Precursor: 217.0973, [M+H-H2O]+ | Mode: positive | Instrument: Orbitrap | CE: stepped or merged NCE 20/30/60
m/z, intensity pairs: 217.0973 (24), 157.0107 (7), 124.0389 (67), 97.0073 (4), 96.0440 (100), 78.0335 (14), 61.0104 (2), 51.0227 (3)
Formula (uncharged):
C12H14N2O3
Give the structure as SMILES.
O=C(O)C1CCCN(C(=O)c2ccccn2)C1
